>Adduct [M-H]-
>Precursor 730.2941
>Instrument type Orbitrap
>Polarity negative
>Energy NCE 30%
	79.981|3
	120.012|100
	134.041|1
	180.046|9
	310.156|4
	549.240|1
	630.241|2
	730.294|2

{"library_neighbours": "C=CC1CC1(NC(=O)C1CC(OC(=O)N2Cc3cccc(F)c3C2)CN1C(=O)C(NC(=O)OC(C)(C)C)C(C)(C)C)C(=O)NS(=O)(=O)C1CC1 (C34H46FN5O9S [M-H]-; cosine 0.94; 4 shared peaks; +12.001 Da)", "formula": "C35H46FN5O9S", "fragments": "180.046 C9H7FNO2-; 120.012 C3H6NO2S-", "smiles": "CC(C)(C)OC(=O)NC1CCCCCC=CC2CC2(C(=O)NS(=O)(=O)C2CC2)NC(=O)C2CC(OC(=O)N3Cc4cccc(F)c4C3)CN2C1=O", "name": "Danoprevir"}
